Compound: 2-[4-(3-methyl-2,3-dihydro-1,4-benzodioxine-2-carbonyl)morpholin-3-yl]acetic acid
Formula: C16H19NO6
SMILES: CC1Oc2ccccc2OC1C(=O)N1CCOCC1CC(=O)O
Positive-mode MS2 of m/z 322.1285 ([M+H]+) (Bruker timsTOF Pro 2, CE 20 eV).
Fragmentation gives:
86.061 (33), 149.061 (318), 185.105 (34), 220.098 (21), 234.115 (57), 262.108 (999), 304.118 (226), 322.130 (165)
